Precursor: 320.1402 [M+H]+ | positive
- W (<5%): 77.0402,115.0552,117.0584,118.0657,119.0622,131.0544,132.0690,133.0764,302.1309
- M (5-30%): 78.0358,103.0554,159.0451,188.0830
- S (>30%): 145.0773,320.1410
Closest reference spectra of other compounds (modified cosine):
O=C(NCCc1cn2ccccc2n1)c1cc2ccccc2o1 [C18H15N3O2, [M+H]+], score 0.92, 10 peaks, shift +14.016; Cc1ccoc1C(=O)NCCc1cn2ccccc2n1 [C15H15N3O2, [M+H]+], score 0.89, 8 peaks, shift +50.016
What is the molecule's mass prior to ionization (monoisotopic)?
319.1321
Provide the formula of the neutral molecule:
C19H17N3O2
Which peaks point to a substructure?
77.0402 = phenyl
Propose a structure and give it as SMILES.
Cc1c(C(=O)NCCc2cn3ccccc3n2)oc2ccccc12
Instrument:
Bruker timsTOF Pro 2
Which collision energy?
20/40/60 eV combined
Collision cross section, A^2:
178.9
